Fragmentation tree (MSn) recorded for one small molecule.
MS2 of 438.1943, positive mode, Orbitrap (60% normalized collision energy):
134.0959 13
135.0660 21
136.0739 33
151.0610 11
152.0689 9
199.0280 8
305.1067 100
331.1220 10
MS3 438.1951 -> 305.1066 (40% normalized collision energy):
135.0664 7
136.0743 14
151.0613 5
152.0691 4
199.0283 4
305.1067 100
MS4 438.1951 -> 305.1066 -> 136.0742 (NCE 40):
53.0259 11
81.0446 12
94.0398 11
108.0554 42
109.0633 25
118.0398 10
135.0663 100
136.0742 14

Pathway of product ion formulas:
C23H28N5O2S+ -(C9H11N)-> C14H17N4O2S+ -(C8H9O2S)-> C6H8N4+
Q: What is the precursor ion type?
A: [M+H]+
Q: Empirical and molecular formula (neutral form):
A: C23H27N5O2S
Q: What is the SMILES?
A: c1cc(S(=O)(=O)c2cnc(N3CCN(c4cccc(C)c4)CC3)nc2N)cc(C)c1C
